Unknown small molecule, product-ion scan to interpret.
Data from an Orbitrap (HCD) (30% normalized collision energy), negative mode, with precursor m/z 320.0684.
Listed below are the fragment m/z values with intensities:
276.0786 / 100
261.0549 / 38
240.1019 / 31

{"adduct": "[M-H]-", "neutral_mass": "321.0768", "precursor_ion": "C16H15ClNO4-", "fragments": "276.0786 C15H15ClNO2-, 261.0549 C14H12ClNO2-, 240.1019 C15H14NO2-", "formula": "C16H16ClNO4", "smiles": "CCOC(=O)c1cc(-c2cc(Cl)ccc2C(=O)O)n(C)c1C"}
